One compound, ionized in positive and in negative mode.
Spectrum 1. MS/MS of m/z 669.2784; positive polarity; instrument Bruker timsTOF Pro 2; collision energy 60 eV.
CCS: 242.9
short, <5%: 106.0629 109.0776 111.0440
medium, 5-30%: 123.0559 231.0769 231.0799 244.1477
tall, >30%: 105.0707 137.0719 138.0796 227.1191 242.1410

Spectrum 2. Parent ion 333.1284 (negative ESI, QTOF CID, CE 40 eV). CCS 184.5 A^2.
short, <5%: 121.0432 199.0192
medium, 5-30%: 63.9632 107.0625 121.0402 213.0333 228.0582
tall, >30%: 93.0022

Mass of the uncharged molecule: 334.1356 from 669.2784 as [2M+H]+; 334.1357 from 333.1284 as [M-H]-.
{"formula": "C17H22N2O3S", "fragments": "from the [2M+H]+ precursor, 231.0799 C9H15N2O3S+; 227.1191 C14H15N2O+; 138.0796 C7H10N2O+; 137.0719 C7H9N2O+; 105.0707 C8H9+", "smiles": "CCS(=O)(=O)Nc1ccc(NC(C)c2ccccc2)cc1OC", "name": "N-{2-methoxy-4-[(1-phenylethyl)amino]phenyl}ethane-1-sulfonamide"}
